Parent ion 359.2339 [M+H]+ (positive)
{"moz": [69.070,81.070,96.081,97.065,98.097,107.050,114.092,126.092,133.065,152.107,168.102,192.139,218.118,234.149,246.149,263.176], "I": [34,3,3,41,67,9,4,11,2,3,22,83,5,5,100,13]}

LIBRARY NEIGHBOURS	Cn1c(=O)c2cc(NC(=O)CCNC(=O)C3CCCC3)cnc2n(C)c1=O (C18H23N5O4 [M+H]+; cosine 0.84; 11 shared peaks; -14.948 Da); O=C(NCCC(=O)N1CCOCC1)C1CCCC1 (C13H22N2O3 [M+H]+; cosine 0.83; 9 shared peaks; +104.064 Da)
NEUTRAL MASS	358.2256
CANDIDATE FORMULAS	C19H35O4P (-1.9 ppm), C21H30N2O3 (+2.7 ppm), C10H30N8O6 (-6.2 ppm), C16H28F2N6O (-7.4 ppm), C18H31F5O (-8.0 ppm); 28 CHNOPSFCl formulas within 10 ppm
FORMULA	C21H30N2O3
FRAGMENTS	246.149 C15H20NO2+; 192.139 C12H18NO+; 98.097 C6H12N+; 97.065 C6H9O+; 69.070 C5H9+
SMILES	O=C(NCCC(=O)N1CCC(COc2ccccc2)CC1)C1CCCC1
INSTRUMENT	Bruker timsTOF Pro 2
COLLISION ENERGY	40 eV
CCS	199.1
